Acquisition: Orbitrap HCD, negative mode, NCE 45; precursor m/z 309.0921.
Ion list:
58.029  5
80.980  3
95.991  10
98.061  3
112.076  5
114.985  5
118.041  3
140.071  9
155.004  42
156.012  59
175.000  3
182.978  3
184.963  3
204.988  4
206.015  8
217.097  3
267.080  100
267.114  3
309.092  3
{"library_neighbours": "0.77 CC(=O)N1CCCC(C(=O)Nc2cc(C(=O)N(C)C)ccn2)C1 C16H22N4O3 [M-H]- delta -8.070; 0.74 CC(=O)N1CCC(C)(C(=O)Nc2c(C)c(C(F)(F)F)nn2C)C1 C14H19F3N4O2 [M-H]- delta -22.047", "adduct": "[M-H]-", "formula": "C14H18N2O4S", "fragments": "267.080 C12H15N2O3S-; 156.012 C6H6NO2S-; 155.004 C6H5NO2S-; 140.071 C7H10NO2-; 112.076 C6H10NO-; 95.991 C4H2NS-; 80.980 C4HS-; 58.029 C2H4NO-", "groups": "ester; amide; methoxy; pyrrolidine; thiophene", "smiles": "c1sc(NC(=O)C2(C)CCN(C(C)=O)C2)cc1C(=O)OC"}
